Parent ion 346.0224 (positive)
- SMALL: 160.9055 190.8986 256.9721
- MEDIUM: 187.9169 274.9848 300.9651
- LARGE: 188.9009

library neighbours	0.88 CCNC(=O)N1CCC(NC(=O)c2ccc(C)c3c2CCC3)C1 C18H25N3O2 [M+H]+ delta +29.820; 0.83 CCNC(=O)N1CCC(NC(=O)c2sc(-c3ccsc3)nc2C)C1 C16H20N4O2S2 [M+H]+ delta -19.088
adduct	[M+H]+
formula	C12H16BrN3O2S
smiles	CCNC(=O)N1CCC(NC(=O)c2cscc2Br)C1
instrument	Bruker timsTOF Pro 2
collision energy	40 eV
ccs	168.0
